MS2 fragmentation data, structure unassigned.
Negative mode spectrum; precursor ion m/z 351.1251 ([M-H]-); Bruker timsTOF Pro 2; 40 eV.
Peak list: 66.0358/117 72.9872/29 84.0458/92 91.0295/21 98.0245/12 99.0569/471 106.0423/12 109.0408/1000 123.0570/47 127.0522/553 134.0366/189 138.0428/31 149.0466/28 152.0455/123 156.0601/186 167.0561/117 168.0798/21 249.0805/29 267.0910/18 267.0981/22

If [M-H]- is correct, the neutral compound is 351.1251 + 1.0073 = 352.1324 Da.
formula_candidates=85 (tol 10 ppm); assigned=C14H20N6O3S; error=+1.8 ppm; rdbe=8
Formulas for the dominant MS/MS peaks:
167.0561 C6H7N4O2-, loss of C8H12N2OS
156.0601 C6H10N3S-, loss of C8H9N3O3
152.0455 C6H6N3O2-, loss of C8H13N3OS
134.0366 C6H4N3O-, loss of C8H15N3O2S
127.0522 C5H7N2O2-, loss of C9H12N4OS
109.0408 C5H5N2O-, loss of C9H14N4O2S
99.0569 C4H7N2O-, loss of C10H12N4O2S
Substructure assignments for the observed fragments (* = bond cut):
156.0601 *Nc1nnc(CC(C)C)s1
152.0455 *c1noc(C2CC(O)CN2*)n1
127.0522 *NC(=O)N1CC(O)CC1*
109.0408 *CC(*)c1nc(C)no1
We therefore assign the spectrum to Cc1noc(C2CC(O)CN2C(=O)Nc2nnc(CC(C)C)s2)n1, a compound of formula C14H20N6O3S.
